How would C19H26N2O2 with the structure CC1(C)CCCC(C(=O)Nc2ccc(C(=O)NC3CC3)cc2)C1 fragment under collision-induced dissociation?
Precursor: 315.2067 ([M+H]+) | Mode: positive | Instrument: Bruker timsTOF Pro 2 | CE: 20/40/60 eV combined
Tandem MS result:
65.0383|3 C5H5+, 69.0694|7 C5H9+, 92.0495|22 C6H6N+, 111.1171|7 C8H15+
120.0447|100 C7H6NO+, 121.0288|3, 258.1497|88 C16H20NO2+, 315.2072|6 C19H27N2O2+
Ion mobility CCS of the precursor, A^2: 192.4
